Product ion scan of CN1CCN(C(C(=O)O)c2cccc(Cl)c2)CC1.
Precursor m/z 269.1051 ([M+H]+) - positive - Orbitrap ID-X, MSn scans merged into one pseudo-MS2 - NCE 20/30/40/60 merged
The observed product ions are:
LOW ABUNDANCE [0-5%]: 180.057 [C10H11ClN+]; 113.015 [C6H6Cl+]; 44.049 [C2H6N+] | LESS ABUNDANT [5-30%]: 223.100 [C12H16ClN2+]; 125.015 [C7H6Cl+]; 101.107 [C5H13N2+]; 99.092 [C5H11N2+]; 70.065 [C4H8N+]; 42.034 [C2H4N+] | ABUNDANT [30-100%]: 269.105 [C13H18ClN2O2+]; 100.099 [C5H12N2+]; 58.065 [C3H8N+]
